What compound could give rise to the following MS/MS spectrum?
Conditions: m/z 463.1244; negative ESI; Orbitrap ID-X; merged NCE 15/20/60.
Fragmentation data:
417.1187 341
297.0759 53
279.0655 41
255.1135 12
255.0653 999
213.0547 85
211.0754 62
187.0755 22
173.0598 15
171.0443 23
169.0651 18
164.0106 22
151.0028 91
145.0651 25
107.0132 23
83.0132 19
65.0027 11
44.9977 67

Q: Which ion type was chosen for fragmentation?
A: [M+HCOO]-
Q: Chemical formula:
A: C21H22O9
Q: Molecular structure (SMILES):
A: O=C1CC(c2ccccc2)Oc2cc(OC3OC(CO)C(O)C(O)C3O)cc(O)c21
Q: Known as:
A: Pinocembrin-7-O-D-glucoside
Q: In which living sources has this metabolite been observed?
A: Viscum articulatum, Viscum coloratum
